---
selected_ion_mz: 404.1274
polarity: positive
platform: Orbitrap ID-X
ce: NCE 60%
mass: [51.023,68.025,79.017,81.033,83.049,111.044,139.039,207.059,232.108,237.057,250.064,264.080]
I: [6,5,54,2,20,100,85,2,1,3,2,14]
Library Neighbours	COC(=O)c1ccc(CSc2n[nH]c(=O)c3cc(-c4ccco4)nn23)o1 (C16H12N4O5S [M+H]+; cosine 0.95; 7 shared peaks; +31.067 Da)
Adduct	[M+H]+
Formula	C19H21N3O5S
Groups	ester; methoxy; thioether; pyridine; furan; pyrimidine
Smiles	c1nc2c(c(SCc3ccc(C(=O)OC)o3)c1CCC)c(=O)n(C)c(=O)n2C
